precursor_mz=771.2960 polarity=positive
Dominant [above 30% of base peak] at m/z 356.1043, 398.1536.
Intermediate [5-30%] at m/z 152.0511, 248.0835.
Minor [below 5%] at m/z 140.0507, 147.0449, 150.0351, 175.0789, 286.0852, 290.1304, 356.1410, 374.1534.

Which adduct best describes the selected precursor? [2M+H]+
What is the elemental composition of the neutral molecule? C20H20FN3O4
Structure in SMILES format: c12ccccc1OC(c1nc(CNc3cc(F)ccc3OC(C)C)no1)CO2
Instrument: Bruker timsTOF Pro 2
Energy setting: 60 eV
CCS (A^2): 259.9
